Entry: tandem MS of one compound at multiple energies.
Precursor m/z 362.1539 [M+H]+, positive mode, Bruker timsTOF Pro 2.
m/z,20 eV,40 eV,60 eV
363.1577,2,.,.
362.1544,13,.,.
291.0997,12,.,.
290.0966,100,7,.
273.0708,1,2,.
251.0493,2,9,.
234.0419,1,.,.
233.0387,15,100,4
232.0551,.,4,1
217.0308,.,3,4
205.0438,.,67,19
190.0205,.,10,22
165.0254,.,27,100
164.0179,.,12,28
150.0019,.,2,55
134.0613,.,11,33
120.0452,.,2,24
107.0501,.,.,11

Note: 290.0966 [C14H16N3O2S+] is the top peak at low CE, replaced by 165.0254 [C8H7NOS+] once the energy is high.
Interpreted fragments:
290.0966 C14H16N3O2S+, 233.0387 C11H9N2O2S+, 205.0438 C10H9N2OS+, 190.0205 C9H6N2OS+, 165.0254 C8H7NOS+, 164.0179 C8H6NOS+, 150.0019 C7H4NOS+, 120.0452 C7H6NO+
Top-ranked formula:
C18H23N3O3S
Give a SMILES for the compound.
COc1ccc(Nc2nc(C(=O)N3CC(C)OCC3(C)C)cs2)cc1
What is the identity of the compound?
N-(4-methoxyphenyl)-4-(2,5,5-trimethylmorpholine-4-carbonyl)-1,3-thiazol-2-amine
